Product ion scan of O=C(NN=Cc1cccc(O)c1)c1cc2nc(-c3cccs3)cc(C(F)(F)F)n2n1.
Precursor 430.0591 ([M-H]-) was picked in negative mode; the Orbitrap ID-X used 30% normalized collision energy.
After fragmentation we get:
strong (>30%): 268.0161 [C11H5F3N3S-]
medium (5-30%): 341.9886 361.9951
